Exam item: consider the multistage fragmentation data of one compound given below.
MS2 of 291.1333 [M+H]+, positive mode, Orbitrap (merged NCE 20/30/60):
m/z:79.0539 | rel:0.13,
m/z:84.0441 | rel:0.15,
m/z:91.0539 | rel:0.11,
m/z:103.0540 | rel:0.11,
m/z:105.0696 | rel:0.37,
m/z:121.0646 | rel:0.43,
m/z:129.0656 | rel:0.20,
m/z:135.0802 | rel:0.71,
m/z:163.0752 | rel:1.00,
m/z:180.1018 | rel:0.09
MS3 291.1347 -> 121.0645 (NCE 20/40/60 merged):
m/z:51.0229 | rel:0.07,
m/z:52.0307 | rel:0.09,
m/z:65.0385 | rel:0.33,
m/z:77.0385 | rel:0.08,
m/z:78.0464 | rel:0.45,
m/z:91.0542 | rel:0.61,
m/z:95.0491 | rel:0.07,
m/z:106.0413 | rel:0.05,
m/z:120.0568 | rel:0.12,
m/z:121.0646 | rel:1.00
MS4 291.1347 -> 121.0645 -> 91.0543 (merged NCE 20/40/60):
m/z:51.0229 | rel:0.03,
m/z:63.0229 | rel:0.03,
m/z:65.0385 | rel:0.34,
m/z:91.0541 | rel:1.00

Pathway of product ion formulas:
C15H19N2O4+ -(C7H10N2O3)-> C8H9O+ -(CH2O)-> C7H7+
FORMULA	C15H18N2O4
SMILES	COc1cccc(CCC(=O)NC2CCC(=O)NC2=O)c1
